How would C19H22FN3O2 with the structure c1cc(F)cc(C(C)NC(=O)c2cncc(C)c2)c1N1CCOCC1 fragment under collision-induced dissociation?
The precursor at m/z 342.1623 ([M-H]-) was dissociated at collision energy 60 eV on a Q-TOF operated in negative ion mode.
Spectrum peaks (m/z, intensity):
92.0512:329 95.0308:215[C6H4F-] 110.0431:579 111.0255:999 124.0562:491[C7H7FN-] 134.0403:826[C8H5FN-] 136.0556:643[C8H7FN-] 136.0619:91[C7H8N2O-]
CCS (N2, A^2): 187.2
